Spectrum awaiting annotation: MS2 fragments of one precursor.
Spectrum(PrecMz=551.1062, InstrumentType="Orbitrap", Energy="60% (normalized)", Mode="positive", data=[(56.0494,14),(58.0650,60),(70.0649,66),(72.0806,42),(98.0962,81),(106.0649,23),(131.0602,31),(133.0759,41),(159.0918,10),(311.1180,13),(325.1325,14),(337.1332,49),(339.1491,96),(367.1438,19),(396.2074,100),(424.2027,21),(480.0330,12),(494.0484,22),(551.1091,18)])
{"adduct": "[M+H]+", "formula": "C25H23IN6O", "smiles": "CN1CCN(c2ccc3nc(-c4ccc5nc(-c6ccc(O)c(I)c6)[nH]c5c4)[nH]c3c2)CC1"}
